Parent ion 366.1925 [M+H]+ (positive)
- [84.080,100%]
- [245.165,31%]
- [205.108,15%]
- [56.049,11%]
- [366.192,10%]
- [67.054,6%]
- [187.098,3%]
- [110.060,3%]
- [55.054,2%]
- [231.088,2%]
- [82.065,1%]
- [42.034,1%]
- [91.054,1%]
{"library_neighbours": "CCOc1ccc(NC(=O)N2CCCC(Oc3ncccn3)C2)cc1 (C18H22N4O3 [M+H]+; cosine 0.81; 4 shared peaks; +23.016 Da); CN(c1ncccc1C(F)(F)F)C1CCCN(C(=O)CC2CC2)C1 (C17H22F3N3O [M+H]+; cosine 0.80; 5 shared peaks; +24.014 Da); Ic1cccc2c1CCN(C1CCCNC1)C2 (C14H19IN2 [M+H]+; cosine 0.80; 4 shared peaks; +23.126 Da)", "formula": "C20H23N5O2", "fragments": "245.165 C15H21N2O+, 205.108 C10H13N4O+, 84.080 C5H10N+, 67.054 C5H7+, 56.049 C3H6N+", "diagnostic_ions": "84.080 = tetrahydropyridinium (piperidine type)", "groups": "nitrile; urea; benzene ring; piperidine", "smiles": "N#Cc1nccnc1OC1CCCN(C(=O)NCCCc2ccccc2)C1", "instrument": "Orbitrap ID-X", "collision_energy": "NCE 20/30/60 merged"}
